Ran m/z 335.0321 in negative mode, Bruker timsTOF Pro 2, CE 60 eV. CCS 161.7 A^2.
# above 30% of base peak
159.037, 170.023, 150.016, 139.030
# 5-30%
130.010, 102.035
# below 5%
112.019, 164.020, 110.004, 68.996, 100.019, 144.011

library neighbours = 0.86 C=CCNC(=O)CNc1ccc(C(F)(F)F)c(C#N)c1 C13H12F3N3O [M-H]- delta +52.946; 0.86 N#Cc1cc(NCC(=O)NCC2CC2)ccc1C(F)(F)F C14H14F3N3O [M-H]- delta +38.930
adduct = [M-H]-
candidate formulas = C12H11F3N2O4S (+0.6 ppm), C16H3F3N6 (+6.7 ppm), C18H9FN2O2S (+7.4 ppm), C20H10F2OS (-7.9 ppm); 124 CHNOPSFCl formulas within 10 ppm
formula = C12H11F3N2O4S
rdbe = 7
groups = carboxylic acid; nitrile; sulfonamide; benzene ring; trifluoromethyl
smiles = CN(CCC(=O)O)S(=O)(=O)c1ccc(C(F)(F)F)c(C#N)c1
